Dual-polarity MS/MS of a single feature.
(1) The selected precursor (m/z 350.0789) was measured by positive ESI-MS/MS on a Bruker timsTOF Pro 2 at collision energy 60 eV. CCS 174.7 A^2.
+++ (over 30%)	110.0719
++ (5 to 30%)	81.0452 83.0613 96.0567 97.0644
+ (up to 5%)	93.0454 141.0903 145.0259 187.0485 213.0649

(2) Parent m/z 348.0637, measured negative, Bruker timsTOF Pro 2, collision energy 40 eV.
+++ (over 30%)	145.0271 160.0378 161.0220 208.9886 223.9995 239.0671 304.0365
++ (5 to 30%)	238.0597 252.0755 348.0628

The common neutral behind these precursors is 349.0716 from 350.0789 as [M+H]+; 349.0710 from 348.0637 as [M-H]-.
formula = C13H14F3N3O3S
fragments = from the [M+H]+ precursor, 83.0613 C4H7N2+, 81.0452 C4H5N2+
smiles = FC(F)(F)c1ccc(S(=O)(=O)Nc2cc(C)n(CCO)n2)cc1
